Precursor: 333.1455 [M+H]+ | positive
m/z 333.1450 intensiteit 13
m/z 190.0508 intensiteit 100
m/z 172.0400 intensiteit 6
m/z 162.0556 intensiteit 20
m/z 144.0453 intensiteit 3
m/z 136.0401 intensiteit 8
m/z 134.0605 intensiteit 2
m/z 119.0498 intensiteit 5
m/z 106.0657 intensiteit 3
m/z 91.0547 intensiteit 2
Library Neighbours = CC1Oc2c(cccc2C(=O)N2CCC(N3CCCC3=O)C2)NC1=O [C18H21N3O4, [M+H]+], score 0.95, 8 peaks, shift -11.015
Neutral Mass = 332.1372
Candidate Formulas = C14H21FN2O6 (-0.4 ppm), C13H16F4N6 (+2.9 ppm), C17H20N2O5 (+3.0 ppm), C8H19F3N8OS (+8.3 ppm); 58 CHNOPSFCl formulas within 10 ppm
Formula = C17H20N2O5
Smiles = CC1Oc2c(cccc2C(=O)N2CC(C(=O)O)CCC2C)NC1=O
Instrument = Bruker timsTOF Pro 2
Collision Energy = stepped 20/40/60 eV
Ccs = 176.8
